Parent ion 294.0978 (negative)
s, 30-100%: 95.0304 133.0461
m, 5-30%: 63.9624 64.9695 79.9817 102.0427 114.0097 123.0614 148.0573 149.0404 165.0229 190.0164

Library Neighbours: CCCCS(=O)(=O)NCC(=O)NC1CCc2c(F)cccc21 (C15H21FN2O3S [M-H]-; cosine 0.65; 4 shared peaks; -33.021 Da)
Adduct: [M-H]-
Formula: C15H18FNO2S
Precursor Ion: C15H17FNO2S-
Smiles: C=CCC1(S(=O)(=O)NC2CCc3cc(F)ccc32)CC1
Name: N-(5-fluoro-2,3-dihydro-1H-inden-1-yl)-1-(prop-2-en-1-yl)cyclopropane-1-sulfonamide
Instrument: Bruker timsTOF Pro 2
Collision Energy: 60 eV
Ccs: 165.8
